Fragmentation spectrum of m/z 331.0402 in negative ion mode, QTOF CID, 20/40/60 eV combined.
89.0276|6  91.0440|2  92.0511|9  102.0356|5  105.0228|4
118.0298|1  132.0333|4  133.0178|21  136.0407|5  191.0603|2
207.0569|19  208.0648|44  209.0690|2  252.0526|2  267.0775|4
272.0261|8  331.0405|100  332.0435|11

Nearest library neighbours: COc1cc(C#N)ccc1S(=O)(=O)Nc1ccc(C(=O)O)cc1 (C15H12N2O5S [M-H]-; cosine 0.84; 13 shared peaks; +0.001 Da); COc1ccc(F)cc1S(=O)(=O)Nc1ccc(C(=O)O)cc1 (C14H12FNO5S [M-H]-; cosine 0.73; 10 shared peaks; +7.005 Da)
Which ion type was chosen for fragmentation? [M-H]-
Monoisotopic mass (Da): 332.0467
Provide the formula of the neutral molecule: C15H12N2O5S
Annotated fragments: 272.0261 C13H8N2O3S-, 136.0407 C7H6NO2-, 102.0356 C7H4N-, 92.0511 C6H6N-, 89.0276 C6H3N-
Structure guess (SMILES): COc1cc(C#N)ccc1S(=O)(=O)Nc1cccc(C(=O)O)c1
Which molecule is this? 3-(4-cyano-2-methoxybenzenesulfonamido)benzoic acid
